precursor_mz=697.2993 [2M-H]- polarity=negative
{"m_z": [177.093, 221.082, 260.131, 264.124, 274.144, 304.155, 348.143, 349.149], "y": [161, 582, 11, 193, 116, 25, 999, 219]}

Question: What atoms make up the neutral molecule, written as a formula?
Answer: C18H23NO6
Question: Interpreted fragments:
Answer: 348.143 C18H22NO6-; 264.124 C14H18NO4-; 221.082 C12H13O4-
Question: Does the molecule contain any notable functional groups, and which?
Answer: carboxylic acid, amide, benzene ring, morpholine
Question: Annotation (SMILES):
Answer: CC(C)(C(=O)N1CCOC(CC(=O)O)C1)c1ccc2c(c1)OCCO2
Question: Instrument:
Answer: Bruker timsTOF Pro 2
Question: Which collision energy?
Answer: 60 eV
Question: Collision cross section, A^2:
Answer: 252.1
